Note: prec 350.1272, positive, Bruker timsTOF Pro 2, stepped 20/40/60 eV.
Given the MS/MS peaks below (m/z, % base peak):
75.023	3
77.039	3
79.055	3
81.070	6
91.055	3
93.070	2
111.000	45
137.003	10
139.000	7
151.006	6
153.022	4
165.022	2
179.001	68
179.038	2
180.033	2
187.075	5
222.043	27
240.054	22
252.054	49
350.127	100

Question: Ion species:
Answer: [M+H]+
Question: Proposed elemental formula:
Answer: C17H20ClN3O3
Question: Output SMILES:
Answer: Clc1cccc(-c2nnc(N3CCOC4(CCOCC4)CC3)o2)c1
